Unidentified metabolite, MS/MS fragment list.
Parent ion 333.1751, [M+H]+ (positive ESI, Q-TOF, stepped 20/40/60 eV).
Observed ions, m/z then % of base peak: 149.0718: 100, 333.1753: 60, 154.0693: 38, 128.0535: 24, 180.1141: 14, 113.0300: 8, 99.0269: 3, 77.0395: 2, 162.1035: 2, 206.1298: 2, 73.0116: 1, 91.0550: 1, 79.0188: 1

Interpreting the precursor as [M+H]+ gives M = 333.1751 - 1.0073, i.e. 332.1678 Da.
Even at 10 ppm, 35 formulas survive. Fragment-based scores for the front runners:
C14H25FN4O2S -1.2 ppm, 98%
C17H24N4OS +2.2 ppm, 98%
C15H29N2O2PS -2.7 ppm, 91%
C14H20N8O2 -9.3 ppm, 60%
Fragment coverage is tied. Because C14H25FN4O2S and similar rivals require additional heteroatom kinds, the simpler C17H24N4OS is chosen (+2.2 ppm; RDBE 8).
Subformula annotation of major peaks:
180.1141 C9H14N3O+, loss of C8H11NS
154.0693 C8H12NS+, loss of C9H13N3O
149.0718 C8H9N2O+, loss of C9H16N2S
128.0535 C6H10NS+, loss of C11H15N3O
113.0300 C5H7NS+, loss of C12H18N3O
Annotation: CCc1nc(C)c(C(C)N(C)C(=O)c2cc3n(n2)CCCC3)s1, C17H24N4OS
